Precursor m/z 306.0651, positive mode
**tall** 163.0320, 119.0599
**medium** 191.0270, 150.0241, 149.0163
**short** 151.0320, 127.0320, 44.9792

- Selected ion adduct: [M+H]+
- Neutral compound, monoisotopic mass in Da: 305.0583
- Which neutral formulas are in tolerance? C10H13FN3O5P (+0.5 ppm), C10H13F2N5S2 (-0.7 ppm), C12H11N5O3S (-1.4 ppm), C13H4FN9 (+1.5 ppm), C6H14Cl2FN7O2 (+2.7 ppm); 29 CHNOPSFCl formulas within 5 ppm
- Suggest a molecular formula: C12H11N5O3S
- Which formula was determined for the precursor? C12H12N5O3S+
- Predicted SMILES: COc1nonc1NC(=O)CSc1nc2ccccc2[nH]1
- Instrument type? Orbitrap ID-X
- Which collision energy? NCE 60%
